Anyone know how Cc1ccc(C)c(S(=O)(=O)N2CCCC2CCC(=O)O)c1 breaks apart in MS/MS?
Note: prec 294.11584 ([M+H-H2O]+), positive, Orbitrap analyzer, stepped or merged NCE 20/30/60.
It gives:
big peaks	79.05384	105.06948	123.08012	169.03177
mid-size peaks	79.02087	95.04871	103.05381	124.07543	294.11707
small peaks	61.01024	77.03815	121.06438
